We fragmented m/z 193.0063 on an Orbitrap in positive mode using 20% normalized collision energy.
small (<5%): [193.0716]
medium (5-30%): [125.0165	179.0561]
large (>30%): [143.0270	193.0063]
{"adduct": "[M+H-H2O]+", "formula": "C8H6N2O3S", "groups": "carboxylic acid, thiazole, pyrimidine", "smiles": "Cc1csc2ncc(C(=O)O)c(=O)n12"}
